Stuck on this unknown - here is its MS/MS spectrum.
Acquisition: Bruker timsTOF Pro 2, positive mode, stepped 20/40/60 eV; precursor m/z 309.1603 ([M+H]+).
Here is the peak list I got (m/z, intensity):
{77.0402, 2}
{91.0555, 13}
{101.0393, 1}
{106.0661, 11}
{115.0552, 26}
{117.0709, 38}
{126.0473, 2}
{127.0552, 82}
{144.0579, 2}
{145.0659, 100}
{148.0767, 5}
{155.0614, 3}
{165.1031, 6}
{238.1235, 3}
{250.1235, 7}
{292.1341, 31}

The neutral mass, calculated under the [M+H]+ assumption, is 309.1603 - 1.0073 = 308.1530 Da.
Taking C19H20N2O2 from the 27 candidates at 10 ppm (+1.8 ppm error, RDBE 11).
Working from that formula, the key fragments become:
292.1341 C19H18NO2+, loss of ammonia (H3N)
250.1235 C17H16NO+, loss of C2H5NO
165.1031 C9H13N2O+, loss of C10H8O
145.0659 C10H9O+, loss of C9H12N2O
127.0552 C10H7+, loss of C9H14N2O2
117.0709 C9H9+, loss of C10H12N2O2
115.0552 C9H7+, loss of C10H14N2O2
106.0661 C7H8N+, loss of C12H13NO2
91.0555 C7H7+, loss of C12H14N2O2; benzyl/tropylium
Q: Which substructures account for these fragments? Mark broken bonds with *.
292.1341 *C(=O)CCN(C(=O)C1CC1c1ccccc1)c1ccccc1
250.1235 *CN(C(=O)C1CC1c1ccccc1)c1ccccc1
165.1031 *N(CCC(N)=O)c1ccccc1
145.0659 *C(=O)C1CC1c1ccccc1
Spectrum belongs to 3-[N-phenyl-1-(2-phenylcyclopropyl)formamido]propanamide (C19H20N2O2); structure given as NC(=O)CCN(C(=O)C1CC1c1ccccc1)c1ccccc1.
